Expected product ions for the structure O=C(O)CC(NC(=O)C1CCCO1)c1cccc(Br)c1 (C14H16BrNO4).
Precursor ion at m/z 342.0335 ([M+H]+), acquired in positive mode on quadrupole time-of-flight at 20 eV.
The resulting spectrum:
71.0498:0.453 (C4H7O+) / 116.0709:1.000 (C5H10NO2+) / 183.9760:0.426 (C7H7BrN+) / 184.9603:0.448 / 185.9688:0.065 / 208.9604:0.679 (C9H6BrO+) / 226.9702:0.112 (C9H8BrO2+) / 243.9971:0.072 (C9H11BrNO2+) / 282.0129:0.731 (C12H13BrNO2+) / 324.0239:0.291 (C14H15BrNO3+) / 342.0334:0.164 (C14H17BrNO4+)
